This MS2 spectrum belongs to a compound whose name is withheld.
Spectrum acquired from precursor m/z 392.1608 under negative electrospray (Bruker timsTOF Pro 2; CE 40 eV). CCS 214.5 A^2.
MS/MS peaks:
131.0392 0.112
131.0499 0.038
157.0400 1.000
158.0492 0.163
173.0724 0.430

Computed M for [M-H]-: 392.1608 + 1.0073 = 393.1681
Candidates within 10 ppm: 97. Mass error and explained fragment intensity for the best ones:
C17H24ClN7O2 +0.2 ppm, 100%
C16H24N7O3P +0.6 ppm, 100%
C17H23F4N3O3 +1.3 ppm, 100%
C15H20FN9O3 +1.9 ppm, 100%
C22H23N3O4 -2.0 ppm, 100%
Tied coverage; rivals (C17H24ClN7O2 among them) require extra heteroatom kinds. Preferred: C22H23N3O4, -2.0 ppm, RDBE 13.
Working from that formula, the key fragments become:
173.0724 C10H9N2O-, loss of C12H13NO3
158.0492 C9H6N2O-, loss of C13H16NO3
157.0400 C9H5N2O-, loss of C13H17NO3
131.0499 C9H7O-, loss of C13H15N3O3
Annotation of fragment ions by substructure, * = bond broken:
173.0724 *c1ccn(-c2cccc(OC)c2)n1
158.0492 *Oc1cccc(-n2ccc(*)n2)c1
157.0400 *Oc1cccc(-n2ccc(*)n2)c1
Matched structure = methyl 2-{4-[1-(3-methoxyphenyl)-1H-pyrazole-3-amido]phenyl}-2-methylpropanoate, C22H23N3O4, COC(=O)C(C)(C)c1ccc(NC(=O)c2ccn(-c3cccc(OC)c3)n2)cc1
